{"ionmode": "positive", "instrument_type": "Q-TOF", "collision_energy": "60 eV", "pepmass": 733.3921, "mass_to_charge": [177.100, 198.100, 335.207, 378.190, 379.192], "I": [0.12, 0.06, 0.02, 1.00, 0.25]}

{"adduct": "[2M+Na]+", "formula": "C19H25N5O2", "name": "3-cyclobutaneamido-N-[2-(1-methyl-1H-indazol-3-yl)ethyl]azetidine-1-carboxamide", "smiles": "Cn1nc(CCNC(=O)N2CC(NC(=O)C3CCC3)C2)c2ccccc21"}
